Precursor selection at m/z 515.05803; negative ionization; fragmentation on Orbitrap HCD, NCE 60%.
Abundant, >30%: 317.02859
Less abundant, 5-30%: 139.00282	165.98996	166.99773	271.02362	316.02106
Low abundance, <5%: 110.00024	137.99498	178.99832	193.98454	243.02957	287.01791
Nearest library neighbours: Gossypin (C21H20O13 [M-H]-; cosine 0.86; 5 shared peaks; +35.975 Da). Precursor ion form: [M+Cl]-. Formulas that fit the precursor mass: C21H31Cl2O2PS2 (+1.3 ppm), C27H17N2O5P (+2.3 ppm), C21H20O13 (-3.7 ppm), C24H15F3N4O2S (+3.8 ppm), C23H23ClFO6P (-3.9 ppm); 239 CHNOPSFCl formulas within 5 ppm. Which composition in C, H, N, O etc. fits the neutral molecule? C21H20O13. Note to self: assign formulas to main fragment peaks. 178.99832 C8H3O5-; 110.00024 C5H2O3-. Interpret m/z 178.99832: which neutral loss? C13H17ClO8. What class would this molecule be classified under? Phenylpropanoids and polyketides > Flavonoids > Flavonoid glycosides. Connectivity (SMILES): O=c1c(O)c(-c2ccc(O)c(O)c2)oc2cc(OC3OC(CO)C(O)C(O)C3O)c(O)c(O)c12. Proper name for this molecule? Quercetagitrin. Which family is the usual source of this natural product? Asteraceae.
